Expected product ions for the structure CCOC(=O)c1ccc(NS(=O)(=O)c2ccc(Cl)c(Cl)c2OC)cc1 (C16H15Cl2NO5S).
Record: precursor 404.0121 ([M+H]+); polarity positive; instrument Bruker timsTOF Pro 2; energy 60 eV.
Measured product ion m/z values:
# major [over 30%]
190.967, 137.048 [C7H7NO2+], 120.045 [C7H6NO+], 119.037 [C7H5NO+], 111.000 [C6H4Cl+], 108.045 [C6H6NO+], 92.049 [C6H6N+], 91.041 [C6H5N+]
